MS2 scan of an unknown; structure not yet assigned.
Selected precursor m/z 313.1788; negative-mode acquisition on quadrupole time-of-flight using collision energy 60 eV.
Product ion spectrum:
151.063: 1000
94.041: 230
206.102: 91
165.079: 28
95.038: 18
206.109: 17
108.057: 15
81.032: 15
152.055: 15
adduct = [M-H]-
neutral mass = 314.1855
precursor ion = C16H21N6O-
formula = C16H22N6O
smiles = CNC(=O)c1nc(C2CCN(C(C)c3ccncc3)CC2)n[nH]1
